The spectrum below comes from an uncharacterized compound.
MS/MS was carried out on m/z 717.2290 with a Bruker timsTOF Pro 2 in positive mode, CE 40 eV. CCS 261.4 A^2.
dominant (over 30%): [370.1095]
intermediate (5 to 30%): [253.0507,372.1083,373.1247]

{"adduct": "[2M+Na]+", "neutral_mass": "347.1191", "precursor_ion": "C36H42N2NaO8S2+", "fragments": "370.1095 C18H21NNaO4S+; 253.0507 C10H14NaO4S+", "formula": "C18H21NO4S", "rdbe": "9", "groups": "aniline nitrogen; sulfonamide; benzene ring", "smiles": "CCOc1ccc(OCC)c(S(=O)(=O)N2CCc3ccccc32)c1"}
